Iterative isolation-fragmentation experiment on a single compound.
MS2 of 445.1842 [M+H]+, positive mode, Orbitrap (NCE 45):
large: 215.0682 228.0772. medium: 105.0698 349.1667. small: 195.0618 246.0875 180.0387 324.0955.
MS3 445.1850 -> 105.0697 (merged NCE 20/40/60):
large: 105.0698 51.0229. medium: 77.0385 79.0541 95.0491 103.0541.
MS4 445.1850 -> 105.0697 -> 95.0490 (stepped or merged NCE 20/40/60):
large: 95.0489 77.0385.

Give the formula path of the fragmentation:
C23H24F3N4O2+ -(C15H15F3N4O2)-> C8H9+
Q: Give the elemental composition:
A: C23H23F3N4O2
Q: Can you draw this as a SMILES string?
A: COc1ccc(C2CC(C(F)(F)F)n3ncc(C(=O)NCCc4ccccc4)c3N2)cc1
